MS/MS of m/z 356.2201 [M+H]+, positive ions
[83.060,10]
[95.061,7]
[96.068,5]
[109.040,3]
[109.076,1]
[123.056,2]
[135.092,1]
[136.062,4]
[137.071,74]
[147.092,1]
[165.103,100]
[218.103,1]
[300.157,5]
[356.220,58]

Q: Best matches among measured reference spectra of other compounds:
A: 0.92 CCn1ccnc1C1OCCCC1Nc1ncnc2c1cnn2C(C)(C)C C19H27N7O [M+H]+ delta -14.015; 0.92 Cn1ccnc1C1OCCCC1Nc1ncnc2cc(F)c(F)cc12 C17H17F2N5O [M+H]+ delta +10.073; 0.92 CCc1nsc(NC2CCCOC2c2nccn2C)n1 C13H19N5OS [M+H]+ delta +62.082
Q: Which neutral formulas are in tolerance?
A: C20H28F3NO (+1.5 ppm), C18H25N7O (+2.2 ppm), C17H29N3O5 (+5.9 ppm), C12H30ClN7O3 (+8.3 ppm); 33 CHNOPSFCl formulas within 10 ppm
Q: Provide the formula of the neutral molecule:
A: C18H25N7O
Q: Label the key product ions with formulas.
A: 165.103 C9H13N2O+, 137.071 C7H9N2O+, 96.068 C5H8N2+, 95.061 C5H7N2+, 83.060 C4H7N2+
Q: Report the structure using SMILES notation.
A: Cn1ccnc1C1OCCCC1Nc1ncnc2c1cnn2C(C)(C)C
Q: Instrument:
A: Bruker timsTOF Pro 2
Q: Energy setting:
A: 20/40/60 eV combined
Q: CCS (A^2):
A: 190.5
